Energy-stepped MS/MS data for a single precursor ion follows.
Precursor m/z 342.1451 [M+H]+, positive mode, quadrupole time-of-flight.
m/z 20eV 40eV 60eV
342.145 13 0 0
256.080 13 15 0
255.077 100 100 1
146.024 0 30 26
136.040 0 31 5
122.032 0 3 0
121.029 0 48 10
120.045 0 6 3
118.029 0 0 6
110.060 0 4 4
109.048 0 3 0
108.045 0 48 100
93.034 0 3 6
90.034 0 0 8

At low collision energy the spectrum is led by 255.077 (C14H11N2O3+); at high energy, 108.045 (C6H6NO+) takes over.
- Which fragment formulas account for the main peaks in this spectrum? 255.077 C14H11N2O3+, 146.024 C8H4NO2+, 136.040 C7H6NO2+, 121.029 C7H5O2+, 108.045 C6H6NO+
- Formula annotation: C18H19N3O4
- Resolved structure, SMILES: Cn1c(C(=O)Nc2ccc(C(=O)N3CCOCC3)cc2)cccc1=O
